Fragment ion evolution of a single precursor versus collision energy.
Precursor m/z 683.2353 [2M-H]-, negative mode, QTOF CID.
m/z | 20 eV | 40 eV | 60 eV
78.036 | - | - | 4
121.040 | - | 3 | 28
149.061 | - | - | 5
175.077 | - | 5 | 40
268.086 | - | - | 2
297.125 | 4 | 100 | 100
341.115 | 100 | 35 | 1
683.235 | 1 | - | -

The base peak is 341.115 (C18H17N2O5-) when the collision energy is low and 297.125 (C17H17N2O3-) when it is high.
{"fragments": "341.115 C18H17N2O5-, 297.125 C17H17N2O3-, 175.077 C11H11O2-, 121.040 C6H5N2O-", "formula": "C18H18N2O5", "smiles": "CCC(NC(=O)c1cccc(C(=O)O)n1)c1ccc2c(c1)OCCO2"}
